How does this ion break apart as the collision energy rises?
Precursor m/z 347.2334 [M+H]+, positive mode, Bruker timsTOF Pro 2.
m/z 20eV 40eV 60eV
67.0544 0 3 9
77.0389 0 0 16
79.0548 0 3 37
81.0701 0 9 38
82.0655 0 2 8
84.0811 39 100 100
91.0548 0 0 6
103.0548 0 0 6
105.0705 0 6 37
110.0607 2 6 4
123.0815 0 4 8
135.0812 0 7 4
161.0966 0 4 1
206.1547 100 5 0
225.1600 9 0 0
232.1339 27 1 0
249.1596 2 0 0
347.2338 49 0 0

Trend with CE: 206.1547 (C13H20NO+) dominant early, 84.0811 (C5H10N+) dominant late.
{"fragments": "232.1339 C14H18NO2+, 206.1547 C13H20NO+, 105.0705 C8H9+, 84.0811 C5H10N+, 81.0701 C6H9+, 79.0548 C6H7+, 77.0389 C6H5+", "formula": "C20H30N2O3", "smiles": "Cc1ccc(C)c(OC2CCN(C(=O)NC3CCC(O)CC3)CC2)c1"}
